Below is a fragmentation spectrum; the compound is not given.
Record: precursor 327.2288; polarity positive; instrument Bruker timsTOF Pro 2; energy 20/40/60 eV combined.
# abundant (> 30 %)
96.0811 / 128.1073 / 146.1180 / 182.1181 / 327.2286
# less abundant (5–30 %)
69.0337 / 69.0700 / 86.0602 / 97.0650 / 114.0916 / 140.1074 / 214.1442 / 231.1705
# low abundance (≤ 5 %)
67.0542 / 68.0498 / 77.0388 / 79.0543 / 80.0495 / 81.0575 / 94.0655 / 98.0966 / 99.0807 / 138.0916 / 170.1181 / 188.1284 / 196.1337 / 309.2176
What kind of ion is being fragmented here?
[M+H]+
PRECURSOR_FORMULA:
C17H31N2O4+
Major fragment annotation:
214.1442 C11H20NO3+; 182.1181 C10H16NO2+; 146.1180 C7H16NO2+; 140.1074 C8H14NO+; 128.1073 C7H14NO+; 96.0811 C6H10N+; 86.0602 C4H8NO+; 69.0700 C5H9+
Which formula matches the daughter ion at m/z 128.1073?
C7H14NO+
Q: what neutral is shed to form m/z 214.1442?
C6H11NO
Which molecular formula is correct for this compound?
C17H30N2O4
Calc. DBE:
4
SMILES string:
COCC1(O)CCN(C(=O)CC(C)NC(=O)C2CCCC2)CC1
